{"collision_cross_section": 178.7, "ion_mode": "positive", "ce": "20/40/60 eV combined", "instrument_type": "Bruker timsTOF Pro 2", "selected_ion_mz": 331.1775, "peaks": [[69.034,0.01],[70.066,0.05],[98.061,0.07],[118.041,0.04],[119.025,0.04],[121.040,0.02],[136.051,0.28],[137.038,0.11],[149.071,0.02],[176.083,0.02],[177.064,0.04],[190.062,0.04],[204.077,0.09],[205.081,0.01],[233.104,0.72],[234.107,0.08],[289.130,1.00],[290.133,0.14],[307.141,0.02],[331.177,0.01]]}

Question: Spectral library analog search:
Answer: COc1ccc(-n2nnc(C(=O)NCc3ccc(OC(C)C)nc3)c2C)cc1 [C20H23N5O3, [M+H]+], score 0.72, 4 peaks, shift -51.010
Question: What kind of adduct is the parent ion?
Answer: [M+H]+
Question: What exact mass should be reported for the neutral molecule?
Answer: 330.1692
Question: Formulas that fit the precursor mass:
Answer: C15H27N2O4P (-1.9 ppm), C16H27ClN2O3 (-2.4 ppm), C17H22N4O3 (+3.1 ppm), C15H19FN8 (-4.4 ppm); 38 CHNOPSFCl formulas within 10 ppm
Question: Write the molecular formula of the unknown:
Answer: C17H22N4O3
Question: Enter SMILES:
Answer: CCC(=O)N1CCC(c2nc(-c3ccnc(OC(C)C)c3)no2)C1
